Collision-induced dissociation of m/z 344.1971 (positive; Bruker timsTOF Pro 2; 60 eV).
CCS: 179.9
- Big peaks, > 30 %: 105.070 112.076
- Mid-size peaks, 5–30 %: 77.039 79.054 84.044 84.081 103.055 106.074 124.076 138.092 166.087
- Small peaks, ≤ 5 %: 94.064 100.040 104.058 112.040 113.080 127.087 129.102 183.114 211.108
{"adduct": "[M+H]+", "candidate_formulas": "C19H25N3O3 (+0.7 ppm), C9H23F2N9O3 (+1.8 ppm), C17H24F3N3O (+7.8 ppm); 39 CHNOPSFCl formulas within 10 ppm", "formula": "C19H25N3O3", "rdbe": "9", "smiles": "CC(c1ccccc1)N1CC(C(=O)N2CCCC(C(N)=O)C2)CC1=O"}
